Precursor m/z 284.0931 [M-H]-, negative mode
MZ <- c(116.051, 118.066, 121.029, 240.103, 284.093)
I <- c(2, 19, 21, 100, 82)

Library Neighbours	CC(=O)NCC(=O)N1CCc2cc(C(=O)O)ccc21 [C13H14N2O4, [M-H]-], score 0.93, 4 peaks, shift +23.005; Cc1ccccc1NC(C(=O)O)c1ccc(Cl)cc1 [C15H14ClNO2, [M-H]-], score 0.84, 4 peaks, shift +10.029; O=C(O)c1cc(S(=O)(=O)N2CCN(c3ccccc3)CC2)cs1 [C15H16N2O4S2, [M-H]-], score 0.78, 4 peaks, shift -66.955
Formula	C16H15NO4
Name	1-(5-ethylfuran-2-carbonyl)-2,3-dihydro-1H-indole-5-carboxylic acid
Smiles	CCc1ccc(C(=O)N2CCc3cc(C(=O)O)ccc32)o1
Instrument	Bruker timsTOF Pro 2
Collision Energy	20 eV
Ccs	176.8
